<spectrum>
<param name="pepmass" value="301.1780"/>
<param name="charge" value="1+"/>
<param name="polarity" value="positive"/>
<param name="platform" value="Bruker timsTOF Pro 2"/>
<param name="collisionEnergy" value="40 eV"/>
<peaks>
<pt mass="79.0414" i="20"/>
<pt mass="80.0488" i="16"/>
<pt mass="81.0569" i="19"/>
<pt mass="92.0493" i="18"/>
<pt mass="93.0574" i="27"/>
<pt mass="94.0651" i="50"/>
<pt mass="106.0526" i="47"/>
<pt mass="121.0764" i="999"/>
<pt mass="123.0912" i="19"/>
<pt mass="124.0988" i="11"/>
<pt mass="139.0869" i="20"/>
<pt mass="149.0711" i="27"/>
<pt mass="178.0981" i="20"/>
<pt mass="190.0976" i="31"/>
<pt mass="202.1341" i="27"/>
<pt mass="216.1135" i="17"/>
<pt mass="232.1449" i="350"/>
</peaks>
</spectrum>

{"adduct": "[M+H]+", "formula": "C15H20N6O", "smiles": "CN(C)c1ccnc(C(=O)N2CCCC2Cn2ccnn2)c1"}
